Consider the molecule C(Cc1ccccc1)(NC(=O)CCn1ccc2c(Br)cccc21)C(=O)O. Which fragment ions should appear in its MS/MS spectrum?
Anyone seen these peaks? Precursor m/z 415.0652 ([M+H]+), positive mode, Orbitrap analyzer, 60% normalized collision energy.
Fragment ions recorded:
207.976 (100) <C9H7BrN+>
120.080 (52) <C8H10N+>
129.057 (22) <C9H7N+>
103.054 (5) <C8H7+>
130.065 (4) <C9H8N+>
119.085 (2)
